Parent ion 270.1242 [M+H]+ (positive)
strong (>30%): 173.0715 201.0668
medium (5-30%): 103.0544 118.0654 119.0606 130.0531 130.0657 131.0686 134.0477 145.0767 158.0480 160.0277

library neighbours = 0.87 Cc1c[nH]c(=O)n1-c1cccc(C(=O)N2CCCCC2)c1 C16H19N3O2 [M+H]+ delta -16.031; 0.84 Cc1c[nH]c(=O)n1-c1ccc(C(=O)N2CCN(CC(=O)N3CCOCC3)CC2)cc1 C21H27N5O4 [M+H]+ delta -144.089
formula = C15H15N3O2
smiles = CC#CCNC(=O)c1ccc2[nH]c(=O)n(C3CC3)c2c1
instrument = Bruker timsTOF Pro 2
collision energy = 40 eV
ccs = 167.3
